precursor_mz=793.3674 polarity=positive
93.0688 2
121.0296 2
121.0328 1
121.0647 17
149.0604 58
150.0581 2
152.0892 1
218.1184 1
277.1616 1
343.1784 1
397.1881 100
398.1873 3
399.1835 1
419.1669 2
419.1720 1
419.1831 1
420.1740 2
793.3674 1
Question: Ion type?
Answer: [2M+H]+
Question: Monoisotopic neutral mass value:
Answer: 396.1798
Question: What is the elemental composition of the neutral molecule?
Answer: C21H24N4O4
Question: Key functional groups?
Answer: amide; benzene ring; pyrrolidine
Question: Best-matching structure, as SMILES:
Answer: CCCc1nc(-c2noc(C3CCCN3C(=O)c3ccccc3OCC)n2)co1
Question: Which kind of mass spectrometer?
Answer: Bruker timsTOF Pro 2
Question: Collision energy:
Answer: 20/40/60 eV combined
Question: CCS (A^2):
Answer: 272.5
